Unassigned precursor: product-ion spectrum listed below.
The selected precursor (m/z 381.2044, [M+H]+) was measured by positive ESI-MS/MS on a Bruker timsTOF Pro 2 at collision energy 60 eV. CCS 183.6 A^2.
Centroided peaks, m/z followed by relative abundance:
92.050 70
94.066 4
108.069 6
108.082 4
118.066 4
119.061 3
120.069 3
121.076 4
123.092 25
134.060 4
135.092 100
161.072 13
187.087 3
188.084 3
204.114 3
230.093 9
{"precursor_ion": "C20H25N6O2+", "fragments": "230.093 C12H12N3O2+; 161.072 C9H9N2O+; 135.092 C8H11N2+; 123.092 C7H11N2+; 92.050 C6H6N+", "formula": "C20H24N6O2", "rdbe": "12", "smiles": "CN(C)c1ncccc1CNC(=O)N1CCN(c2nc3ccccc3o2)CC1"}
